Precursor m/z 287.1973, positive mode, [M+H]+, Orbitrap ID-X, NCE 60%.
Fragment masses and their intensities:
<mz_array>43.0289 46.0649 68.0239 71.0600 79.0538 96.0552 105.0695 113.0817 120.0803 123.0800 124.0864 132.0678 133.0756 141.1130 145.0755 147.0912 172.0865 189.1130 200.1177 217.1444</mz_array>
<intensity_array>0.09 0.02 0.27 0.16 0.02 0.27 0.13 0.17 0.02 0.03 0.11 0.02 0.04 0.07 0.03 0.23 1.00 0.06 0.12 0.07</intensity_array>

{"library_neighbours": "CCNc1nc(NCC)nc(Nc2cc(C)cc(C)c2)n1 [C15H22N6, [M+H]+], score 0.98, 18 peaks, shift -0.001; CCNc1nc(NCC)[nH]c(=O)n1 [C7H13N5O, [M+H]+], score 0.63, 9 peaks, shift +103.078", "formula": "C15H22N6", "groups": "aniline nitrogen, benzene ring", "smiles": "CCNc1nc(NCC)nc(Nc2ccc(C)c(C)c2)n1"}
